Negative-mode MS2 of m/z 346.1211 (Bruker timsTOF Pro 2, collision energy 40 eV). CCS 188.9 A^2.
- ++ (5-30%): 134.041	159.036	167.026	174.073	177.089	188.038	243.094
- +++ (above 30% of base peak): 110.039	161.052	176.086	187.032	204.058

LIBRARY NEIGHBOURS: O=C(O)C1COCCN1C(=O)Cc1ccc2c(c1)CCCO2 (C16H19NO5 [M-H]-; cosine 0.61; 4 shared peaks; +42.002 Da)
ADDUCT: [M-H]-
NEUTRAL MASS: 347.1281
CANDIDATE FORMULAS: C17H18FN3O4 (+0.7 ppm), C20H17N3O3 (+4.0 ppm), C16H23ClFNO4 (-4.6 ppm), C10H23FN3O7P (+7.5 ppm), C14H22FN3O4S (-9.0 ppm); 74 CHNOPSFCl formulas within 10 ppm
FORMULA: C17H18FN3O4
FRAGMENTS: 243.094 C14H12FN2O-; 204.058 C10H7FN3O-; 187.032 C10H4FN2O-; 161.052 C9H6FN2-; 159.036 C9H4FN2-
SMILES: c1cc(F)ccc1-n1cncc1C(=O)N1CCCC1(COC)C(=O)O
NAME: 1-[1-(4-fluorophenyl)-1H-imidazole-5-carbonyl]-2-(methoxymethyl)pyrrolidine-2-carboxylic acid
